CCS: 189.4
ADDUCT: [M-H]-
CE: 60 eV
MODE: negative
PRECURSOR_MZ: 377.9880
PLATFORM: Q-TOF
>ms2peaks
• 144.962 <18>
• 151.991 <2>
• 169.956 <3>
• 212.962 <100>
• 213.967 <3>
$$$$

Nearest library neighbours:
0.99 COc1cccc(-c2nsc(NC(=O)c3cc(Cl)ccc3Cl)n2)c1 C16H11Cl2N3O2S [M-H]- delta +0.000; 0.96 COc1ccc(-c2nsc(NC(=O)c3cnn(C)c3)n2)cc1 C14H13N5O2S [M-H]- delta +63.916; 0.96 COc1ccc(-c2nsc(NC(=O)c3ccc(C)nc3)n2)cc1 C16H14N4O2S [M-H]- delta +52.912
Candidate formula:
C16H11Cl2N3O2S
Peak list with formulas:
144.962 C6H3Cl2-
DBE:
12
SMILES:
c1cc(OC)ccc1-c1nsc(NC(=O)c2cc(Cl)ccc2Cl)n1
